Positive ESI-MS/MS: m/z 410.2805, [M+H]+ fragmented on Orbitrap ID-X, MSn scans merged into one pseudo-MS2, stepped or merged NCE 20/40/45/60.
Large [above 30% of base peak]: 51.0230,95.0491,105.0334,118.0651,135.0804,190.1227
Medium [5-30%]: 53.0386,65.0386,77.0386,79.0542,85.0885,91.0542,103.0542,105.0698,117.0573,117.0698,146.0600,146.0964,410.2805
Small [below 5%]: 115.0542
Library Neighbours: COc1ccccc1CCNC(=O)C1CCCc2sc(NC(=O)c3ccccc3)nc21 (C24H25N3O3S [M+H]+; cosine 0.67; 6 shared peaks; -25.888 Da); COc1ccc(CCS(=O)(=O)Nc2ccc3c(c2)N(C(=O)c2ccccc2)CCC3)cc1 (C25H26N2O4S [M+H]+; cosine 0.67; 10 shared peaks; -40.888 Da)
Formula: C25H35N3O2
Fragments: 190.1227 C12H16NO+, 135.0804 C9H11O+, 105.0334 C7H5O+, 95.0491 C6H7O+, 51.0230 C4H3+
Smiles: CCN(CC)Cc1ccc(C(=O)N(CCc2ccccc2OC)C2CCNC2)cc1
